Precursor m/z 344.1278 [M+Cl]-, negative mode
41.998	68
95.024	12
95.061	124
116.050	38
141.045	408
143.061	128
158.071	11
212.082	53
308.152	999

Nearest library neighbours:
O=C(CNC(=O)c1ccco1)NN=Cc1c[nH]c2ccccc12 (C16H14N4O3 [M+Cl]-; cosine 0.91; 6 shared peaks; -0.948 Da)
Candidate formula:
C17H19N5O
Top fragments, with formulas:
212.082 C12H10N3O-, 143.061 C9H7N2-, 141.045 C9H5N2-, 95.061 C5H7N2-, 41.998 CNO-
Interpret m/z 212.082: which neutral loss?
C5H9ClN2
Which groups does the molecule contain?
amide, benzene ring, indole, pyrazole
What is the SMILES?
Cc1cc(C)n(CCC(=O)NN=Cc2c[nH]c3ccccc23)n1
Which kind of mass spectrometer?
Orbitrap ID-X
Energy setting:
stepped or merged NCE 15/20/60
